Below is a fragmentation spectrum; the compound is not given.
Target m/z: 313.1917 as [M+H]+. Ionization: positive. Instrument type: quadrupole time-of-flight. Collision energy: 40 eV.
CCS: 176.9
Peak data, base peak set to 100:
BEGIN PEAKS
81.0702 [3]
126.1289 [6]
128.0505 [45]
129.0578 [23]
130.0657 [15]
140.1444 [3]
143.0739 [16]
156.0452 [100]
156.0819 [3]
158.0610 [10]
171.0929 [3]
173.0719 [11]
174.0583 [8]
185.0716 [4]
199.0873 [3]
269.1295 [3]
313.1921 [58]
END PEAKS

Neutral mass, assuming [M+H]+: 313.1917 - 1.0073 = 312.1844 Da.
Considering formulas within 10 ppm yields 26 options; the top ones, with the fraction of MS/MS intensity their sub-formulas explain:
C19H24N2O2 +2.1 ppm, 97%
C9H22F2N8O2 +3.3 ppm, 58%
C14H25ClN6 +4.8 ppm, 53%
C12H29FN4S2 +8.5 ppm, 46%
Formula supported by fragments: C19H24N2O2, +2.1 ppm, RDBE 9.
Interpretation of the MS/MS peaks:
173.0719 C10H9N2O+, loss of C9H16O
158.0610 C10H8NO+, loss of C9H17NO
156.0452 C10H6NO+, loss of C9H19NO
130.0657 C9H8N+, loss of C10H17NO2
129.0578 C9H7N+, loss of C10H18NO2
128.0505 C9H6N+, loss of C10H19NO2
126.1289 C8H16N+, loss of C11H9NO2
The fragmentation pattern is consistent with CC(C)CC1(CO)CCCN1C(=O)c1cncc2ccccc12, formula C19H24N2O2.
